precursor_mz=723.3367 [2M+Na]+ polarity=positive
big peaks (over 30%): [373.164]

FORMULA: C20H22N4O2
FRAGMENTS: 373.164 C20H22N4NaO2+
INSTRUMENT: Bruker timsTOF Pro 2
COLLISION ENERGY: stepped 20/40/60 eV
CCS: 281.9
